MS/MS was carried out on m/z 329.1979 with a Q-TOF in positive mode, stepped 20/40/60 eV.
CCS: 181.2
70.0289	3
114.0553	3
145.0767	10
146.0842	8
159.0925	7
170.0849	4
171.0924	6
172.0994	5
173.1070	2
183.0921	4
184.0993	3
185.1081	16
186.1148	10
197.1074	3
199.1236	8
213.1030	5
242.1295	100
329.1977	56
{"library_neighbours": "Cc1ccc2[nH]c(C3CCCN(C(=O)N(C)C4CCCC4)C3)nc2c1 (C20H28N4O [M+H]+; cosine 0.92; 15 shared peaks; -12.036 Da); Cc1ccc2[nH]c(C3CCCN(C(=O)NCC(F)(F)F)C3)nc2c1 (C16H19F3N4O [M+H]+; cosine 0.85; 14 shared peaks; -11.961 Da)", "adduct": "[M+H]+", "candidate_formulas": "C18H24N4O2 (+2.1 ppm), C16H29N2O3P (-2.9 ppm), C18H32OS2 (+3.6 ppm), C13H24F4N4O (+6.1 ppm), C16H23F3N4 (+9.6 ppm); 29 CHNOPSFCl formulas within 10 ppm", "formula": "C18H24N4O2", "fragments": "242.1295 C14H16N3O+; 199.1236 C13H15N2+; 186.1148 C12H14N2+; 185.1081 C12H13N2+; 145.0767 C9H9N2+", "groups": "urea, benzene ring, piperidine, morpholine, imidazole", "smiles": "Cc1ccc2[nH]c(C3CCCN(C(=O)N4CCOCC4)C3)nc2c1", "name": "5-methyl-2-[1-(morpholine-4-carbonyl)piperidin-3-yl]-1H-1,3-benzodiazole"}
